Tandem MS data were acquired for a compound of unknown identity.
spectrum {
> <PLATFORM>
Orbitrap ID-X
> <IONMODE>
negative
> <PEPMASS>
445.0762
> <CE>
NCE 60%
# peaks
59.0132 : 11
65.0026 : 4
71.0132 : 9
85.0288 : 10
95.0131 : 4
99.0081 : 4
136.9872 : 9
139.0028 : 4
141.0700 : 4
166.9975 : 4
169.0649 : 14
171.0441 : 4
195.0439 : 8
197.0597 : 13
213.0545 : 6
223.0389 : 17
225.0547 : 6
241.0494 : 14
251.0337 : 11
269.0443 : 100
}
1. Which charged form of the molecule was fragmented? [M-H]-
2. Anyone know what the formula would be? C21H18O11
3. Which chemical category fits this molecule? Phenylpropanoids and polyketides > Flavonoids > Flavonoid glycosides
4. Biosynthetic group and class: Shikimates and Phenylpropanoids; Flavonoids; Flavones
5. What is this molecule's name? Baicalin
6. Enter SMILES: O=C(O)C1OC(Oc2cc3oc(-c4ccccc4)cc(=O)c3c(O)c2O)C(O)C(O)C1O
